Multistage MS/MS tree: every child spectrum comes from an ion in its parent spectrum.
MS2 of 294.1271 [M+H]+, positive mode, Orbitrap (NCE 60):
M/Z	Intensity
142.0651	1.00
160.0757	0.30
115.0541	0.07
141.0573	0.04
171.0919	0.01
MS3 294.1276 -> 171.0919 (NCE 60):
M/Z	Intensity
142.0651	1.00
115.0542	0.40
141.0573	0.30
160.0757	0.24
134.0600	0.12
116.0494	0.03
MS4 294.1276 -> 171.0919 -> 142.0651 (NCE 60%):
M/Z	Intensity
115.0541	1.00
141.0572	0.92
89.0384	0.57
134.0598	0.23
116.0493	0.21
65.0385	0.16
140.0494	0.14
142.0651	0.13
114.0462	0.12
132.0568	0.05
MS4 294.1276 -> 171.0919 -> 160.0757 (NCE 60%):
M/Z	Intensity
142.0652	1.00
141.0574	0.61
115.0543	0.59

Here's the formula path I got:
C14H20N3O2S+ -(C3H9NO2S)-> C11H11N2+ -(CH3N)-> C10H8N+
Formula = C14H19N3O2S
Smiles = CN(C)S(=O)(=O)CCNCc1cccc2cccnc12
